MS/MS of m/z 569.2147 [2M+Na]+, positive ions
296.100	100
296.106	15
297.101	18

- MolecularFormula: C14H15N3O3
- Fragmentation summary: 296.100 C14H15N3NaO3+
- Instrument: Bruker timsTOF Pro 2
- CE: 20 eV
- CCS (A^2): 236.9
